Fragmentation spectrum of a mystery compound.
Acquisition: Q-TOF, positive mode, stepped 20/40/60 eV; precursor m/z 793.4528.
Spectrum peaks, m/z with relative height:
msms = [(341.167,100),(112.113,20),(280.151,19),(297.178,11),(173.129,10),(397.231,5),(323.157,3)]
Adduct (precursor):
[2M+H]+
Formula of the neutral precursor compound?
C21H30F2N2O3
Can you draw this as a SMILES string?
CC(C)(C)OC(=O)NC1CCN(C(=O)CCc2cc(F)ccc2F)CC1(C)C
